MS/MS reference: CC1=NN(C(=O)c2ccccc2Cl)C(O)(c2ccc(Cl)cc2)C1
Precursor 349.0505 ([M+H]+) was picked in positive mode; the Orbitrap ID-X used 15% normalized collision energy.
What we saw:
138.9944; 100 | 193.0525; 8 | 195.0319; 12 | 331.0398; 8 | 349.0498; 16
